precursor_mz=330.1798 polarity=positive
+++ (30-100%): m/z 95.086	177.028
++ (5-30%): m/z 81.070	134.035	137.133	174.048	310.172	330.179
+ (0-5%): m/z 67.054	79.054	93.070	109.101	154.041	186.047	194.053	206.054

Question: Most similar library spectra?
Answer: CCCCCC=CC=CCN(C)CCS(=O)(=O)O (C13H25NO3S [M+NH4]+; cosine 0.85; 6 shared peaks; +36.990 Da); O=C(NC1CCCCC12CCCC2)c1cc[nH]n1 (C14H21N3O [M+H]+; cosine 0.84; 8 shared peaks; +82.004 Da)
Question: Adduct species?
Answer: [M+H]+
Question: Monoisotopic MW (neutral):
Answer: 329.1715
Question: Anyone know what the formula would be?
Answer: C16H22F3N3O
Question: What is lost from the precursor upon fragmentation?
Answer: FH (hydrogen fluoride) to 310.172
Question: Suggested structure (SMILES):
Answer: Cn1ncc(C(=O)N2CC3(C)CC2CC(C)(C)C3)c1C(F)(F)F
Question: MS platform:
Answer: Bruker timsTOF Pro 2
Question: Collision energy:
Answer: 40 eV
Question: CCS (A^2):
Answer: 167.7
